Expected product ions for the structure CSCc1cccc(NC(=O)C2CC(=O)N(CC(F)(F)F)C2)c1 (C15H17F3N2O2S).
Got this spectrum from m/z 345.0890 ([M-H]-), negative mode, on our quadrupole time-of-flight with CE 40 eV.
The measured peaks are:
103.996 44
105.059 53 C7H7N-
106.067 149 C7H8N-
112.020 199 C5H3FNO-
140.015 139
144.045 34 C9H6NO-
152.054 191 C8H10NS-
158.061 64 C10H8NO-
159.069 262 C10H9NO-
160.022 422 C6H4F2NO2-
160.077 44 C10H10NO-
172.022 28 C7H4F2NO2-
180.027 153 C6H5F3NO2-
186.057 133
187.064 485 C11H9NO2-
199.064 28 C12H9NO2-
206.065 985 C11H12NOS-
234.059 999 C12H12NO2S-
278.087 55
298.095 73 C14H16F2N2OS-
CCS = 182.5
